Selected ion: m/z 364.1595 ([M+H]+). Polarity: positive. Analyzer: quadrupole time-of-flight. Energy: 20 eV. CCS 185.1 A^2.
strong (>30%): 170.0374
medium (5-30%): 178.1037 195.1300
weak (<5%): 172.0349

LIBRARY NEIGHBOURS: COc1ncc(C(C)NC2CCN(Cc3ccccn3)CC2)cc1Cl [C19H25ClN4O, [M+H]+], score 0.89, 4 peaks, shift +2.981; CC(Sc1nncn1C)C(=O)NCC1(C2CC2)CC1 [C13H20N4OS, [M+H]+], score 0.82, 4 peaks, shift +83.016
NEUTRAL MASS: 363.1514
FORMULA: C19H23ClFN3O
PRECURSOR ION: C19H24ClFN3O+
FRAGMENTS: 195.1300 C11H16FN2+, 178.1037 C11H13FN+, 170.0374 C8H9ClNO+
SMILES: c1cc(F)cc(N2CCC(NC(C)c3cnc(OC)c(Cl)c3)CC2)c1
